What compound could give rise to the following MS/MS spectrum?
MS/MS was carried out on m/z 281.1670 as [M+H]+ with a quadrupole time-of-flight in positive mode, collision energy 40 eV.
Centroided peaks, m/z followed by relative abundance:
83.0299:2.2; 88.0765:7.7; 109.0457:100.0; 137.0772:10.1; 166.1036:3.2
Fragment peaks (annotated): 166.1036 C10H13FN+; 137.0772 C9H10F+; 109.0457 C7H6F+; 88.0765 C4H10NO+
Determine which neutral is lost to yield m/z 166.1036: C5H9NO2
Key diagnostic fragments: 109.0457 = fluorobenzyl
Composition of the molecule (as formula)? C15H21FN2O2
Detected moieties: amide; secondary amine; benzene ring; morpholine; aryl fluoride
Structure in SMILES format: CC(Cc1ccccc1F)NCC(=O)N1CCOCC1
Give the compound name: 2-{[1-(2-fluorophenyl)propan-2-yl]amino}-1-(morpholin-4-yl)ethan-1-one
